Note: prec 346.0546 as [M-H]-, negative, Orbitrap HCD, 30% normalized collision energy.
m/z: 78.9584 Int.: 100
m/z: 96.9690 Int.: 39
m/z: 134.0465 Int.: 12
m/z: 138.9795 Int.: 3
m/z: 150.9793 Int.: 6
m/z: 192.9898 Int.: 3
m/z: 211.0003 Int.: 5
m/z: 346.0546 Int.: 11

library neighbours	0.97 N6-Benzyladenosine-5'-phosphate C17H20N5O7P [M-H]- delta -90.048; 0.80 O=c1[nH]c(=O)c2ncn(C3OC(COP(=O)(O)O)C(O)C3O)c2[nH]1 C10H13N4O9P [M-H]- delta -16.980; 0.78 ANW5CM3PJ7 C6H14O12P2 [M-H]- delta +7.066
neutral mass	347.0631
formula	C10H14N5O7P
fragments	96.9690 H2O4P-, 78.9584 O3P-
rdbe	7
np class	Carbohydrates; Nucleosides
groups	alcohol; phosphate; imidazole; pyrimidine
smiles	Nc1ncnc2c1ncn2C1OC(COP(=O)(O)O)C(O)C1O
name	5'-adenylic acid
reported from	Homo sapiens, Caenorhabditis elegans, Phaseolus vulgaris, Arabidopsis thaliana
